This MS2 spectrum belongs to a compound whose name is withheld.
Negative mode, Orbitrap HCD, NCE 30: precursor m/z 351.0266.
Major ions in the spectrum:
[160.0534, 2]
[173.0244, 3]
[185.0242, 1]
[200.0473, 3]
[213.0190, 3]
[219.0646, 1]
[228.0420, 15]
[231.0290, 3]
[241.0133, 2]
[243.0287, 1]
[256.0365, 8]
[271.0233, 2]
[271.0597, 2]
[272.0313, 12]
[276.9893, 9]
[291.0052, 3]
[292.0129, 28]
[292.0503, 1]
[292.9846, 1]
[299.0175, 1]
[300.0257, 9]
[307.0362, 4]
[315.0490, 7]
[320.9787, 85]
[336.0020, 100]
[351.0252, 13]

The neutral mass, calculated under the [M-H]- assumption, is 351.0266 + 1.0073 = 352.0339 Da.
Got 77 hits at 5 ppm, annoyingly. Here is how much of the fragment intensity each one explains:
C10H14ClN4O6P -0.2 ppm, 98%
C11H14Cl2N4O5 -0.7 ppm, 99%
C16H13ClO7 -3.1 ppm, 96%
Candidate C16H13ClO7 preferred (-3.1 ppm, RDBE 10); candidates such as C11H14Cl2N4O5 achieve the same coverage only with more heteroatom kinds.
With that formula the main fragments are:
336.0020 C15H9ClO7-, loss of a methyl radical (CH3)
320.9787 C14H6ClO7-, loss of C2H6
292.0129 C14H9ClO5-, loss of C2H3O2
272.0313 C14H8O6-, loss of C2H4ClO
228.0420 C13H8O4-, loss of C3H4ClO3
Suggested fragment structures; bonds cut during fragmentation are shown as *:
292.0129 *C1=C(Cl)C(C)(O)c2c(oc(=O)c3c(O)cc(*)cc23)C1=O
Assigned: (1R)-2-chloro-1,7-dihydroxy-3,9-dimethoxy-1-methylbenzo[c]chromene-4,6-dione / C16H13ClO7 / ClC1=C(OC)C(=O)c2oc(=O)c3c(O)cc(OC)cc3c2C1(C)O
Biosynthetic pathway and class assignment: Shikimates and Phenylpropanoids / Coumarins
